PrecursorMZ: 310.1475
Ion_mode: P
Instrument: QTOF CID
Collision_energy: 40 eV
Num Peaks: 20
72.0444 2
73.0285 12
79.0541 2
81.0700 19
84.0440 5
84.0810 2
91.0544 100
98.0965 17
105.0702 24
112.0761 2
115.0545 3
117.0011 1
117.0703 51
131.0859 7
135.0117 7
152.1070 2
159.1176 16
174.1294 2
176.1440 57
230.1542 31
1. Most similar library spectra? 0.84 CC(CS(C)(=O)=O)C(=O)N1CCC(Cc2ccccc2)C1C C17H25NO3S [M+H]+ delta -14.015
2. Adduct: [M+H]+
3. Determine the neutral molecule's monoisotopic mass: 309.1399
4. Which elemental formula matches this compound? C16H23NO3S
5. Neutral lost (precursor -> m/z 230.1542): CH4O2S
6. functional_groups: amide; sulfone; benzene ring; piperidine
7. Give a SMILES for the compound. CC1(c2ccccc2)CCCN(C(=O)CCS(C)(=O)=O)C1
